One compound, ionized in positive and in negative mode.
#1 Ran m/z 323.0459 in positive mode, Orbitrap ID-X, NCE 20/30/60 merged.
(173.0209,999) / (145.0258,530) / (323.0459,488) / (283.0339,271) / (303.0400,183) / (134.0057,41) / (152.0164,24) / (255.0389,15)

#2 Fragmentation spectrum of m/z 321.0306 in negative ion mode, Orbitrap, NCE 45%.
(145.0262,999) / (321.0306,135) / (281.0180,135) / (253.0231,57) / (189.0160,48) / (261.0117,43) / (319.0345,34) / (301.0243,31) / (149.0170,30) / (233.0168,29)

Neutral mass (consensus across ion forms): 322.0386 from 323.0459 as [M+H]+; 322.0379 from 321.0306 as [M-H]-
FORMULA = C15H9F3N2OS
FRAGMENTS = from the [M+H]+ precursor, 303.0400 C15H9F2N2OS+, 283.0339 C15H8FN2OS+, 173.0209 C8H4F3O+, 145.0258 C7H4F3+, 134.0057 C7H4NS+
SMILES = C(F)(F)(F)c1ccccc1C(=O)Nc1nc2ccccc2s1
